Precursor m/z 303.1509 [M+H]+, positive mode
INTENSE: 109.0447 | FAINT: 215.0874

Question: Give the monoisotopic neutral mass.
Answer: 302.1431
Question: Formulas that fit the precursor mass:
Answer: C17H19FN2O2 (+1.9 ppm), C14H20F2N2O3 (-1.9 ppm), C7H17F3N8O2 (+3.2 ppm), C14H23ClF4 (+3.9 ppm); 17 CHNOPSFCl formulas within 5 ppm
Question: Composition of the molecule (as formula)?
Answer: C17H19FN2O2
Question: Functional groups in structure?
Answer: amide; secondary amine; benzene ring; aryl fluoride
Question: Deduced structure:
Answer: c1ccc(F)cc1COc1ccc(CNC(C)C(N)=O)cc1
Question: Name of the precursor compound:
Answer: Safinamide
Question: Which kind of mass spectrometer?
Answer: Orbitrap ID-X
Question: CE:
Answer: NCE 30
